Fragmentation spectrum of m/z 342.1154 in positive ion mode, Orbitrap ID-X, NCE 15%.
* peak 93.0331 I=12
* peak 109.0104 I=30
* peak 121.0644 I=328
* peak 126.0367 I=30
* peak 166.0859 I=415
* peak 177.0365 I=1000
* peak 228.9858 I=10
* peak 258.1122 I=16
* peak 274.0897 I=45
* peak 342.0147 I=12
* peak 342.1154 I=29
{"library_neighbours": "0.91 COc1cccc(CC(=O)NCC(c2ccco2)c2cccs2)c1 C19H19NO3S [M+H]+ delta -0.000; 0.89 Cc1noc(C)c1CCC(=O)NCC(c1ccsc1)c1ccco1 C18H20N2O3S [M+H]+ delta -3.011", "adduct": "[M+H]+", "neutral_mass": "341.1086", "formula": "C19H19NO3S", "fragments": "274.0897 C15H16NO2S+; 177.0365 C10H9OS+; 166.0859 C9H12NO2+; 126.0367 C6H8NS+; 121.0644 C8H9O+; 109.0104 C6H5S+", "groups": "amide; benzene ring; furan; thiophene", "smiles": "CC(Oc1ccccc1)C(=O)NCC(c1ccsc1)c1ccco1"}
